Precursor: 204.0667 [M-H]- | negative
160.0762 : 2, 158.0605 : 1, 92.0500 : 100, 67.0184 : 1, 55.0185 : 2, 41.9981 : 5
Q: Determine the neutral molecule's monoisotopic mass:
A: 205.0739
Q: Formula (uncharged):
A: C11H11NO3
Q: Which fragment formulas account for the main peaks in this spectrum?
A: 92.0500 C6H6N-; 41.9981 CNO-
Q: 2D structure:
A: O=C(O)C1(C(=O)Nc2ccccc2)CC1
Q: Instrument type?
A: Orbitrap ID-X
Q: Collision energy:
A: NCE 60
